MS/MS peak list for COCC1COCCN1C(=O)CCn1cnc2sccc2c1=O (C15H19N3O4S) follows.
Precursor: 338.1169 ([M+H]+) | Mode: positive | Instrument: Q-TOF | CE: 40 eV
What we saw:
Abundant (>30%) | 153.012, 154.087
Less abundant (5-30%) | 100.076, 132.102, 186.113, 207.023
Low abundance (<5%) | 98.060, 99.044, 130.086
